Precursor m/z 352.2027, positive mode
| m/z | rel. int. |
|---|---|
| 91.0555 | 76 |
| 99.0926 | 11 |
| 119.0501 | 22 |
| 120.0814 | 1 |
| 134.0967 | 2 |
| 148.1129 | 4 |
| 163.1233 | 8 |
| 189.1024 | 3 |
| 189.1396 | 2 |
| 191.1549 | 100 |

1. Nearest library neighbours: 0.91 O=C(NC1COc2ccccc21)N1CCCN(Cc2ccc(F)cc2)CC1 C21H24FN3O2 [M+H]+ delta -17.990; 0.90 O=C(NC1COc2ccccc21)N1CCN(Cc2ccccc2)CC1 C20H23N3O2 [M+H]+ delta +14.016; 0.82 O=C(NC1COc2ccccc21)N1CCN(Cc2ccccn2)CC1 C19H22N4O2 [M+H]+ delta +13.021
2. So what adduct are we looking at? [M+H]+
3. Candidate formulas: C21H25N3O2 (+2.1 ppm), C13H26F5N3O2 (+2.6 ppm), C13H29N5O4S (+4.0 ppm), C16H31FNO4P (-5.8 ppm), C14H30FN5S2 (+7.9 ppm); 32 CHNOPSFCl formulas within 10 ppm
4. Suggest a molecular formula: C21H25N3O2
5. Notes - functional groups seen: tertiary amine, urea, benzene ring
6. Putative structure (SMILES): O=C(NC1COc2ccccc21)N1CCCN(Cc2ccccc2)CC1
7. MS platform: Bruker timsTOF Pro 2
8. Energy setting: 40 eV
9. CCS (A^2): 182.8
